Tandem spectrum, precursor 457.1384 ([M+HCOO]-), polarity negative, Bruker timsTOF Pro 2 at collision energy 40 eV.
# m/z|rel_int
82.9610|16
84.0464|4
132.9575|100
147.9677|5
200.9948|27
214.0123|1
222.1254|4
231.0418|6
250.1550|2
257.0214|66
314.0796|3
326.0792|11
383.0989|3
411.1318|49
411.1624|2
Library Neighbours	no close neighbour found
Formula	C15H23F3N4O4S
Fragments	411.1318 C15H22F3N4O4S-, 326.0792 C11H15F3N3O3S-, 257.0214 C7H8F3N2O3S-, 200.9948 C4H4F3N2O2S-, 132.9575 CF3O2S-
Smiles	O=C(NC1CCN(S(=O)(=O)C(F)(F)F)CC1)N1CCC(N2CCCC2=O)C1
